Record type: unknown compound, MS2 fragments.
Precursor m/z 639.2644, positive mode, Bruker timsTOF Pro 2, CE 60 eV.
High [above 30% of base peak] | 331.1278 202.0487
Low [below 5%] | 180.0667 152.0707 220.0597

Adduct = [2M+Na]+
Neutral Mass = 308.1372
Precursor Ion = C30H40N4NaO10+
Fragments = 202.0487 C11H8NO3+; 180.0667 C9H10NO3+; 152.0707 C8H10NO2+
Formula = C15H20N2O5
Rdbe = 7
Groups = carboxylic acid, amide, piperidine, furan
Smiles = Cc1ccc(C(=O)N(C)CC(=O)N2CCCC(C(=O)O)C2)o1
Name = 1-{2-[N-methyl-1-(5-methylfuran-2-yl)formamido]acetyl}piperidine-3-carboxylic acid
